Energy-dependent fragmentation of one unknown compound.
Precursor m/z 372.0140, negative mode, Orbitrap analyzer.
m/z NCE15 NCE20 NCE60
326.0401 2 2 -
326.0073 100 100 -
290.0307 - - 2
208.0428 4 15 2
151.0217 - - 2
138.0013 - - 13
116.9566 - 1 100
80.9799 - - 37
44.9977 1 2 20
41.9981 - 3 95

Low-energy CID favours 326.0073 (C14H13ClNO2S2-), whereas high-energy CID favours 116.9566 (C4H2ClS-).
Question: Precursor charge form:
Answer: [M+HCOO]-
Question: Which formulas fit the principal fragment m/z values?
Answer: 326.0073 C14H13ClNO2S2-; 208.0428 C10H10NO2S-; 138.0013 C6H4NOS-; 116.9566 C4H2ClS-; 80.9799 C4HS-; 41.9981 CNO-
Question: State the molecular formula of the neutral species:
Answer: C14H14ClNO2S2
Question: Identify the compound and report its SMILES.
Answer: O=C(NCC1(O)CCCc2sccc21)c1ccc(Cl)s1
